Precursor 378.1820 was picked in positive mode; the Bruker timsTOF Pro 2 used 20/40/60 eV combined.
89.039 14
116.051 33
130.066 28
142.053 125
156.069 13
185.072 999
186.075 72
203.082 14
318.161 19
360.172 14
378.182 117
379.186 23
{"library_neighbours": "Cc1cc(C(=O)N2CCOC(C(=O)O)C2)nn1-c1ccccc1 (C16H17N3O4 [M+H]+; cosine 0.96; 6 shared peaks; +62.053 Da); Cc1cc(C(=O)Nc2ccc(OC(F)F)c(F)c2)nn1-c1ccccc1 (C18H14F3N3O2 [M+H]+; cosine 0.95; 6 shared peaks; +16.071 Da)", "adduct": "[M+H]+", "candidate_formulas": "C22H23N3O3 (+2.1 ppm), C13H30Cl2FN5O2 (-3.5 ppm), C14H28ClN7OS (-4.6 ppm), C13H26F3N3O6 (-7.0 ppm), C14H30F2NO6P (-8.4 ppm); 73 CHNOPSFCl formulas within 10 ppm", "formula": "C22H23N3O3", "precursor_ion": "C22H24N3O3+", "smiles": "COC(=O)C(C)(C)c1ccc(NC(=O)c2cc(C)n(-c3ccccc3)n2)cc1"}
